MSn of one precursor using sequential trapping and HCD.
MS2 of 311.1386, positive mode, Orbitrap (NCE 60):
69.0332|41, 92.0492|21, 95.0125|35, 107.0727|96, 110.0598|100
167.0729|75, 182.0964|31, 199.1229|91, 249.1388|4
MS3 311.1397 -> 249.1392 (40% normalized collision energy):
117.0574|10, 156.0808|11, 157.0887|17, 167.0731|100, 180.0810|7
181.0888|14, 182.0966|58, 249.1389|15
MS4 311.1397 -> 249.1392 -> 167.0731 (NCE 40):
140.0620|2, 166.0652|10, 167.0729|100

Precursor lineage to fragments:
C18H19N2O3+ -(CH2O3)-> C17H17N2+ -(C5H8N)-> C12H9N+
Q: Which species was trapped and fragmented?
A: [M+H]+
Q: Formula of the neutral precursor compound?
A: C18H18N2O3
Q: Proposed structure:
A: c1cccnc1Cc1ccc(C)c(NC(=O)C2(C(=O)O)CC2)c1
